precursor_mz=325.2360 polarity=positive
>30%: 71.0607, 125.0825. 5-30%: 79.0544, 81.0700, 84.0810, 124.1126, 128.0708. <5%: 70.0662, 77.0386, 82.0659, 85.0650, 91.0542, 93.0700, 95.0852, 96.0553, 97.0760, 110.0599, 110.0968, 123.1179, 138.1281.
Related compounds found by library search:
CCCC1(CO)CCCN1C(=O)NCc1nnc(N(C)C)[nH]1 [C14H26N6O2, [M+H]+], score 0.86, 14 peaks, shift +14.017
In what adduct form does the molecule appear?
[M+H]+
Which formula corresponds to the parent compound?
C15H28N6O2
What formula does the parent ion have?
C15H29N6O2+
Hallmark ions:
70.0662 = pyrrolinium (proline/pyrrolidine immonium)
Resolved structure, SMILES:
C1CN(C(=O)NCc2nnc(N(C)C)[nH]2)C(CO)(CC(C)C)C1
Instrument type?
Bruker timsTOF Pro 2
Energy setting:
60 eV
